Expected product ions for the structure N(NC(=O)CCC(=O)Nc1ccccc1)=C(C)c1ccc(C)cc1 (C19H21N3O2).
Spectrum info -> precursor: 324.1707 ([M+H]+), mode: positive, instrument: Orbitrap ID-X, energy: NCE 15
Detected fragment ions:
132.080 (16, C9H10N+), 149.107 (19, C9H13N2+), 176.070 (6, C10H10NO2+), 231.113 (100, C13H15N2O2+), 324.171 (9, C19H22N3O2+)
